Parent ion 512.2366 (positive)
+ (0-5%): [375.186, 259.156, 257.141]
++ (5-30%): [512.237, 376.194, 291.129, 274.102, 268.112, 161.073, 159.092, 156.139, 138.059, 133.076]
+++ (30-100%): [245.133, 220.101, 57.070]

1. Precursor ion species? [M+H]+
2. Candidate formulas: C23H35ClFN7OS (-0.6 ppm), C23H37N5O4S2 (+1.2 ppm), C16H35F2N5O11 (-1.5 ppm), C24H30FN9OS (+3.0 ppm), C21H40ClFN5O2PS (-3.8 ppm); 131 CHNOPSFCl formulas within 5 ppm
3. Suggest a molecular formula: C23H37N5O4S2
4. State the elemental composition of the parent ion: C23H38N5O4S2+
5. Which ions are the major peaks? 375.186 C19H27N4O2S+; 291.129 C14H19N4OS+; 274.102 C14H16N3OS+; 138.059 C4H12NO2S+; 57.070 C4H9+
6. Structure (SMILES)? CCNCCS(=O)(=O)NCC1(c2ccccc2)SC(NC(=O)C(C)(C)C)=NN1C(=O)C(C)(C)C
7. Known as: Litronesib
8. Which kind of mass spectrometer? Orbitrap ID-X
9. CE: NCE 20%
